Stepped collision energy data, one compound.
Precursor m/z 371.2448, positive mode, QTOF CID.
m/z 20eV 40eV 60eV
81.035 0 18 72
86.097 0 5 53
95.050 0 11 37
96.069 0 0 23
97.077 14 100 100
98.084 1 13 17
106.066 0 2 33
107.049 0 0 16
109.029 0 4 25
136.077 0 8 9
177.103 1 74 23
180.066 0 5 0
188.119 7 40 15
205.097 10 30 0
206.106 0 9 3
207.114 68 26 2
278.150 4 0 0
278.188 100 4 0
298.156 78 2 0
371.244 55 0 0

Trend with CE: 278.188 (C15H24N3O2+) dominant early, 97.077 (C5H9N2+) dominant late.
{"adduct": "[M+H]+", "fragments": "298.156 C17H20N3O2+, 278.188 C15H24N3O2+, 207.114 C11H15N2O2+, 205.097 C11H13N2O2+, 188.119 C11H14N3+, 177.103 C10H13N2O+, 109.029 C6H5O2+, 107.049 C7H7O+", "formula": "C21H30N4O2", "smiles": "CCN(CC)Cc1ccc(C(=O)N2CCN(CCc3ccncc3)CC2)o1"}
